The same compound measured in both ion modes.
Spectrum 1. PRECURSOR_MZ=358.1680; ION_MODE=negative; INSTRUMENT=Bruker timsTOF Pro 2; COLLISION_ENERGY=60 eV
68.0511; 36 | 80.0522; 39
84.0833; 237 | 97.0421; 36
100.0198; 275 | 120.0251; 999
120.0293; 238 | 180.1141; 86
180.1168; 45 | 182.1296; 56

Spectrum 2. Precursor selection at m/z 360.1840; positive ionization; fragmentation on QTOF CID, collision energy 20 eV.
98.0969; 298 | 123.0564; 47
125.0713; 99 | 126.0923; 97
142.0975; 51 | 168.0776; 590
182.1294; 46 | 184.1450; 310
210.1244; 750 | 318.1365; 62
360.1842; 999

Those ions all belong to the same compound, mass 359.1753 from 358.1680 as [M-H]-; 359.1767 from 360.1840 as [M+H]+.
Which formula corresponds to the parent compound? C18H22FN5O2. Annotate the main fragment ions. from the [M-H]- precursor, 182.1296 C9H16N3O-, 180.1141 C9H14N3O-, 120.0251 C7H3FN-, 100.0198 C7H2N-, 84.0833 C5H10N-. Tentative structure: CC(C)N1C(=O)NC2CN(C(=O)NCc3ccc(C#N)c(F)c3)CCC21.
